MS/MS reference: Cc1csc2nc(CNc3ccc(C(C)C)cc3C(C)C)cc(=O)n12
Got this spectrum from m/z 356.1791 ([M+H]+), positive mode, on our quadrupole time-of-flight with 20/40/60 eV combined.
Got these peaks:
106.0652 26
115.0326 45
119.0730 23
120.0811 286
130.0654 63
134.0966 34
135.1042 29
146.0970 40
147.1036 29
151.0328 70
158.0605 93
162.1283 999
172.1122 28
177.1517 201
179.0277 65
200.1075 132
242.1544 125
272.0854 30
314.1319 213
356.1792 595
CCS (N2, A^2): 194.8
